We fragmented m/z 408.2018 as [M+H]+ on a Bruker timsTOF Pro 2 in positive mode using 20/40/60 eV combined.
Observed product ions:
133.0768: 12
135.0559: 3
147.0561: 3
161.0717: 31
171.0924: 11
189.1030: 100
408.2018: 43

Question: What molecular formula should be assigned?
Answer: C20H24F3N5O
Question: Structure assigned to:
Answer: 2-(piperidin-1-yl)-3-{3-[5-(trifluoromethyl)-1H-pyrazol-1-yl]piperidine-1-carbonyl}pyridine
Question: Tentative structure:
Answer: O=C(c1cccnc1N1CCCCC1)N1CCCC(n2nccc2C(F)(F)F)C1
